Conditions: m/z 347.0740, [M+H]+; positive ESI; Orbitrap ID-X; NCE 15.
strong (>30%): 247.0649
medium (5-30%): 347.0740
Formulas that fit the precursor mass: C13H16ClFN4O2S (+0.2 ppm), C10H19O11P (+0.7 ppm), C14H14N6OS2 (-0.9 ppm), C12H14F4O7 (-2.4 ppm), C11H20FO7PS (+4.6 ppm); 61 CHNOPSFCl formulas within 5 ppm
Formula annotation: C14H14N6OS2
Fragment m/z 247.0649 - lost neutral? C3H4N2S
Identify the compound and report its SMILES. N(C(=O)CSc1nnc(-c2ccc(C)cc2)n1N)c1nccs1
